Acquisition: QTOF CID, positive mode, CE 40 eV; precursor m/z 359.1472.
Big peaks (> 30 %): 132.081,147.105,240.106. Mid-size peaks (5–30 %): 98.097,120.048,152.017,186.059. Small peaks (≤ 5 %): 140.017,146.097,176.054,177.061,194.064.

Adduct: [M+H]+
Formula: C16H26N2O3S2
Smiles: CCS(=O)(=O)c1ccccc1NCC(C)(C)N1CCS(=O)CC1
